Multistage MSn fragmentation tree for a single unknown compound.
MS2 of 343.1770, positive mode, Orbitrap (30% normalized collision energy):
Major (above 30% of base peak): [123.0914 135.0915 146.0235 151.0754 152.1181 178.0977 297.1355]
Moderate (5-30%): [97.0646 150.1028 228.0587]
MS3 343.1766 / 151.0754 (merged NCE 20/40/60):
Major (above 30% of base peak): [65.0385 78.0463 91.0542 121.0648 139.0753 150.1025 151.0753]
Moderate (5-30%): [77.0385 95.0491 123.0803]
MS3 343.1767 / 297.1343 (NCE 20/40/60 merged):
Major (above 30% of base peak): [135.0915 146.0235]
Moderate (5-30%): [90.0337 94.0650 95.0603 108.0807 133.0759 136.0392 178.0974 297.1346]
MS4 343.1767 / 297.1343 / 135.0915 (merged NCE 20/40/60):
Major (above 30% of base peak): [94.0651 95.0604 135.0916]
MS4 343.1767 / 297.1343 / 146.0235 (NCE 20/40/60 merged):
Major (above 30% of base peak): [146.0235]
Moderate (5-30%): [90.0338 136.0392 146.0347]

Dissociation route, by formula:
C18H23N4O3+, minus C9H12N4O gives C9H11O2+
C18H23N4O3+, minus C2H6O gives C16H17N4O2+, minus C8H6N2O2 gives C8H11N2+
C18H23N4O3+, minus C2H6O gives C16H17N4O2+, minus C8H13N3 gives C8H4NO2+
Adduct:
[M+H]+
Empirical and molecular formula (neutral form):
C18H22N4O3
Q: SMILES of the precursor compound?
CCOC(=O)c1ccc(NC(=O)N2CCC(c3cnn(C)c3)C2)cc1
